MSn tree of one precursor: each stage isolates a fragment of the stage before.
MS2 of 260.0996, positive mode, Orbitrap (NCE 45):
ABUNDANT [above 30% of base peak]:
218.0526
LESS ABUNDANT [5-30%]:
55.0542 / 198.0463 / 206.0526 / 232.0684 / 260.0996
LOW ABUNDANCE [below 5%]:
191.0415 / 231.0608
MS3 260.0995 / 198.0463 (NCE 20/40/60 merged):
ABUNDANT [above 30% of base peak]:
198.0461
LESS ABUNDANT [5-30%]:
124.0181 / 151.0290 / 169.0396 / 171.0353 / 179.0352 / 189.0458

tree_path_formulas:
C14H12F2N3+, minus C3H7F gives C11H5FN3+
Adduct	[M+H]+
Formula	C14H11F2N3
Name	6,8-difluoro-4-(pyrrolidin-1-yl)quinoline-3-carbonitrile
Smiles	N#Cc1cnc2c(F)cc(F)cc2c1N1CCCC1
